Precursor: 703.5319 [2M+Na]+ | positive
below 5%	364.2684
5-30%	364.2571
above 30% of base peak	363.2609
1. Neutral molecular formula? C19H36N2O3
2. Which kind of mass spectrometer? Bruker timsTOF Pro 2
3. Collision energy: 60 eV
4. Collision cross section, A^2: 285.8
